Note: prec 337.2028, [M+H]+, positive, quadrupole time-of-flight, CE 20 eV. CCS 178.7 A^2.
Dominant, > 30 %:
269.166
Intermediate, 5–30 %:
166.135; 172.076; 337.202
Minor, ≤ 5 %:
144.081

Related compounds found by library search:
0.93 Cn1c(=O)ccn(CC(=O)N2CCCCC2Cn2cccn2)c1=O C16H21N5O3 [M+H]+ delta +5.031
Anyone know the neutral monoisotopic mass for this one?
336.1950
Candidate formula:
C20H24N4O
What's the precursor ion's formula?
C20H25N4O+
Key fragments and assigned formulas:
269.166 C17H21N2O+; 172.076 C11H10NO+; 166.135 C9H16N3+
Please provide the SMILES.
Cc1ccc2c(CC(=O)N3CCCCC3Cn3cccn3)c[nH]c2c1
